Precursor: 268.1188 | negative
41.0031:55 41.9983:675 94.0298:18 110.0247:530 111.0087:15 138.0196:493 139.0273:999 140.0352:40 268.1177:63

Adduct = [M-H]-
Candidate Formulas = C13H19NO5 (-0.9 ppm), C9H15F4N5 (-1.0 ppm), C7H20N5O4P (+2.9 ppm), C14H20FNOS (+4.1 ppm), C14H23NS2 (-4.1 ppm); 7 CHNOPSFCl formulas within 5 ppm
Formula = C13H19NO5
Fragments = 140.0352 C6H6NO3-; 139.0273 C6H5NO3-; 138.0196 C6H4NO3-; 110.0247 C5H4NO2-; 41.9983 CNO-; 41.0031 C2HO-
Class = Organoheterocyclic compounds > Pyridines and derivatives > Hydropyridines
Smiles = O1c2cc(C)[nH]c(=O)c2OC1C(O)(CC(C)C)OC
Instrument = Orbitrap ID-X, MSn scans merged into one pseudo-MS2
Collision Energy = NCE 15/20/40/60 merged
